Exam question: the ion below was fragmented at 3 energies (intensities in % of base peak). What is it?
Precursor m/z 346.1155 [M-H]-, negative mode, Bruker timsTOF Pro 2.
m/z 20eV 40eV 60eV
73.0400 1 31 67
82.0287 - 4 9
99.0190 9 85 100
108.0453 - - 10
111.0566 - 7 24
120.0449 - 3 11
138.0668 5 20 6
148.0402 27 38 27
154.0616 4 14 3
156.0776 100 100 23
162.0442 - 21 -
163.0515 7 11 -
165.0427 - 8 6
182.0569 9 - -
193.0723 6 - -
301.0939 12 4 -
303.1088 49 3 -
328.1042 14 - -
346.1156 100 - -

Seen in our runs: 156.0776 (C6H10N3O2-) tops the low-energy scan, 99.0190 (C3H3N2O2-) tops the high-energy scan.
- Which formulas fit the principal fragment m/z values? 328.1042 C15H14N5O4-, 303.1088 C14H15N4O4-, 301.0939 C14H13N4O4-, 163.0515 C8H7N2O2-, 156.0776 C6H10N3O2-, 154.0616 C6H8N3O2-, 148.0402 C8H6NO2-, 138.0668 C6H8N3O-
- Best-fit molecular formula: C15H17N5O5
- Translate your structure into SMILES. C(N)(=O)CN1CCN(C(=O)Nc2cc(-c3ccoc3C)on2)CC1=O
